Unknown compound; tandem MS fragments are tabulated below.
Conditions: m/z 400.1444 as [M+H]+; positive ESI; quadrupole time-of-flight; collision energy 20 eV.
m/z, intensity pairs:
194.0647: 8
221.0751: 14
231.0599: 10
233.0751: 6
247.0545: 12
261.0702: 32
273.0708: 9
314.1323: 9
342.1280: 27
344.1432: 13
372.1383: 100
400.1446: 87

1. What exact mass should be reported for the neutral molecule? 399.1365
2. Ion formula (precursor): C19H22N5O3S+
3. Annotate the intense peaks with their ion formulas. 247.0545 C12H11N2O2S+; 231.0599 C12H11N2OS+; 221.0751 C11H13N2OS+
4. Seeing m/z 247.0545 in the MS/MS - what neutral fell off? C7H11N3O
5. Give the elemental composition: C19H21N5O3S
6. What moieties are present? amide; methoxy; benzene ring; thiazole
7. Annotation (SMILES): c1(NC(=O)c2cn(CC3(C)COC3)nn2)nc(-c2cc(C)ccc2OC)cs1
